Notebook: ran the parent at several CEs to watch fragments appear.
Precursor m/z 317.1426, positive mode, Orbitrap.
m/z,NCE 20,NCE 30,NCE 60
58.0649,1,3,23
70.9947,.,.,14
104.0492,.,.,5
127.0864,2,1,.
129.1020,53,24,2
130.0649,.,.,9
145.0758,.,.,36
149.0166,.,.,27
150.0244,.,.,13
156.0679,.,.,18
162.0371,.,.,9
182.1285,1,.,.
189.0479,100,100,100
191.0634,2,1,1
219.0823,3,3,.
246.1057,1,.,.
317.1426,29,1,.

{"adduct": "[M+H]+", "formula": "C16H20N4OS", "smiles": "CN(Cc1csc(Nc2ccccc2)n1)C1CCN(C)C1=O"}
